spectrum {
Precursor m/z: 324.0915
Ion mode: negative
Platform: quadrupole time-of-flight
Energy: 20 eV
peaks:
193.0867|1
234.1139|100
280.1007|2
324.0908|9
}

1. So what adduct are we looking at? [M-H]-
2. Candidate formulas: C15H19NO5S (+1.2 ppm), C9H17F5N3O2P (+2.8 ppm), C16H21ClNO2P (-3.3 ppm); 58 CHNOPSFCl formulas within 10 ppm
3. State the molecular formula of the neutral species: C15H19NO5S
4. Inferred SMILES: CCOc1cc(C(=O)NC2(C(=O)O)CCSC2)ccc1OC
